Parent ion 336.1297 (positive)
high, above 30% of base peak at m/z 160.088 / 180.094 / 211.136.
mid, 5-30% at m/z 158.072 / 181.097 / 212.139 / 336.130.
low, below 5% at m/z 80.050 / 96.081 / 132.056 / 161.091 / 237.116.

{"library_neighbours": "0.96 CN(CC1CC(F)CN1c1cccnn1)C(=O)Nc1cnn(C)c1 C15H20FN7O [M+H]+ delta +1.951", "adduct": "[M+H]+", "formula": "C15H18FN5OS", "precursor_ion": "C15H19FN5OS+", "groups": "urea; pyrrolidine; thiophene", "smiles": "CN(CC1CC(F)CN1c1cccnn1)C(=O)Nc1ccsc1", "instrument": "Bruker timsTOF Pro 2", "collision_energy": "20/40/60 eV combined", "ccs": "176.9"}
